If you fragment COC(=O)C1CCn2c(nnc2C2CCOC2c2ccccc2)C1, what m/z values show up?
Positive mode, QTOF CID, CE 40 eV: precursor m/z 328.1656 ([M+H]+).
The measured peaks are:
mz,intensity,formula
91.055,7,C7H7+
162.103,74,C9H12N3+
208.108,11,C10H14N3O2+
222.124,100,C11H16N3O2+
238.134,8,C15H16N3+
298.155,17,C17H20N3O2+
310.156,7,C18H20N3O2+
328.166,64,C18H22N3O3+
